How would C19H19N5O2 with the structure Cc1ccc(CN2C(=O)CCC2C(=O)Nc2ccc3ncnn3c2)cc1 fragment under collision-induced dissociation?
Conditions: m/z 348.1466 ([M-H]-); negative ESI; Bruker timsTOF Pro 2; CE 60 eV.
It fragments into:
78.023 ... 10 = C4H2N2-, 81.021 ... 4, 105.034 ... 2, 106.040 ... 3, 108.021 ... 2, 116.025 ... 4 = C6H2N3-, 118.041 ... 10 = C6H4N3-, 132.044 ... 17 = C8H6NO-, 133.051 ... 100 = C6H5N4-, 159.032 ... 32 = C7H3N4O-, 171.066 ... 3 = C9H7N4-, 185.046 ... 12 = C9H5N4O-, 187.063 ... 15 = C9H7N4O-, 199.063 ... 7 = C10H7N4O-, 200.072 ... 3 = C12H10NO2-, 242.070 ... 3 = C11H8N5O2-
